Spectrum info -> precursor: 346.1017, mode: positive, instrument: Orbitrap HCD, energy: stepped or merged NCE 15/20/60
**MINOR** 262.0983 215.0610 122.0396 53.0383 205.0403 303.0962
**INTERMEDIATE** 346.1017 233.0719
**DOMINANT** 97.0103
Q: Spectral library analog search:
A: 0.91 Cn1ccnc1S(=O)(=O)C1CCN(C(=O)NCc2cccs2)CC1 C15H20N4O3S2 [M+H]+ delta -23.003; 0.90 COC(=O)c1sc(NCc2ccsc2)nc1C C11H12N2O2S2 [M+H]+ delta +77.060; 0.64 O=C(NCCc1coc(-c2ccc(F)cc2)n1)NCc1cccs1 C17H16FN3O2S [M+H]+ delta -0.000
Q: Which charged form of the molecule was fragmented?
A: [M+H]+
Q: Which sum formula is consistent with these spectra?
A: C17H16FN3O2S
Q: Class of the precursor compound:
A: Organoheterocyclic compounds > Azoles > Pyrazoles
Q: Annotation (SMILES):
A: CCOc1cn(-c2ccc(F)cc2)nc1C(=O)NCc1cccs1
